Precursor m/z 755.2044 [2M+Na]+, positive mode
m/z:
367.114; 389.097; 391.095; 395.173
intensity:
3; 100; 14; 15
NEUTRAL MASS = 366.1072
FORMULA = C17H22N2O3S2
INSTRUMENT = Bruker timsTOF Pro 2
COLLISION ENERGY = stepped 20/40/60 eV
CCS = 276.2
